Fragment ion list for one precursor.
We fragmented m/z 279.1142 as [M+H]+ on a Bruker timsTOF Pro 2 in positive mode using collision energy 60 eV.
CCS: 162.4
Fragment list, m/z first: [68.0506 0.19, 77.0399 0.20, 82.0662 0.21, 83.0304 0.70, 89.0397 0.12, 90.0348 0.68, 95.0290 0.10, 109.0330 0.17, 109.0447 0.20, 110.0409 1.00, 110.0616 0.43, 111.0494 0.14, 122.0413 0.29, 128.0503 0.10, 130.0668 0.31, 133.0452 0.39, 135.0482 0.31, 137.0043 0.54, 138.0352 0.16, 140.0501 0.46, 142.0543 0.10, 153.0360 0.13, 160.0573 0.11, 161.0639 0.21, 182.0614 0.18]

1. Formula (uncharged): C14H15FN2O3
2. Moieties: ester; methoxy; aniline nitrogen; benzene ring; aryl fluoride
3. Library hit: methyl 3-{[(3,5-dimethyl-1,2-oxazol-4-yl)methyl]amino}-4-fluorobenzoate
4. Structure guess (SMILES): COC(=O)c1ccc(F)c(NCc2c(C)noc2C)c1
